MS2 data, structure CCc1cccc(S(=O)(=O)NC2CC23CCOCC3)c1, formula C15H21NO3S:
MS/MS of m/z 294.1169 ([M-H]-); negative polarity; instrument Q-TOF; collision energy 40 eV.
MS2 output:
184.044 (0.92) (C8H10NO2S-), 169.033 (1.00) (C8H9O2S-), 121.065 (0.04), 120.082 (0.44), 105.071 (0.29) (C8H9-), 79.982 (0.08) (H2NO2S-), 63.964 (0.12) (O2S-)
Ion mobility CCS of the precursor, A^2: 172.0
